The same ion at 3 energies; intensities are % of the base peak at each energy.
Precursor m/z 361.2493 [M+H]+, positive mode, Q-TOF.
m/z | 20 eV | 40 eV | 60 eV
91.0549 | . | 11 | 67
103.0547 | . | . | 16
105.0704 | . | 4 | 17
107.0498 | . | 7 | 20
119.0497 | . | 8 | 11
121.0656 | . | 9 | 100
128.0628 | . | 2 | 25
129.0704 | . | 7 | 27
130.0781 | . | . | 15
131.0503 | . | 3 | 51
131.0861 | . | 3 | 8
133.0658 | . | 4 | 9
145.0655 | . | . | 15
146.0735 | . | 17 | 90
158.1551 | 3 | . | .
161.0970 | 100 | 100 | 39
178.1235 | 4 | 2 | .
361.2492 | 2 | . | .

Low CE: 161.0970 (C11H13O+) most intense. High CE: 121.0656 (C8H9O+) most intense.
Fragments	161.0970 C11H13O+, 146.0735 C10H10O+, 145.0655 C10H9O+, 131.0503 C9H7O+, 130.0781 C10H10+, 129.0704 C10H9+, 128.0628 C10H8+, 121.0656 C8H9O+
Formula	C21H32N2O3
Smiles	COc1ccc(C(NC(=O)NC2CCC(OC(C)C)CC2)C2CC2)cc1
